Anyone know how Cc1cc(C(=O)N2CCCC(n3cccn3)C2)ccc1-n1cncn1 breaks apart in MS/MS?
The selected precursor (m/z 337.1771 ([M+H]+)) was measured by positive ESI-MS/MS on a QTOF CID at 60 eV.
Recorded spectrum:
strong (>30%): 104.050 [C7H6N+] 186.067 [C10H8N3O+] 131.061 [C8H7N2+]
medium (5-30%): 159.056 [C9H7N2O+] 132.045 [C8H6NO+] 77.040 [C6H5+] 78.035 [C5H4N+] 158.072 [C9H8N3+] 89.040 [C7H5+]
weak (<5%): 103.055 [C8H7+] 157.064 102.034 [C7H4N+]
